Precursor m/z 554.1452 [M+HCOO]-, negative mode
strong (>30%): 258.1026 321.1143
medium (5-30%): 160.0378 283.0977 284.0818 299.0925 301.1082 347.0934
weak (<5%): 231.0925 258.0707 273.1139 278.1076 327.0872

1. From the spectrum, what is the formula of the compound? C26H19F4N5O2
2. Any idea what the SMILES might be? c1(-c2ccc(-c3ccc(NC(=O)Nc4cccc(C(F)(F)F)c4)cc3F)c3c2C(=O)NC3)ncc(C)[nH]1
3. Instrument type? Orbitrap ID-X
4. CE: NCE 60
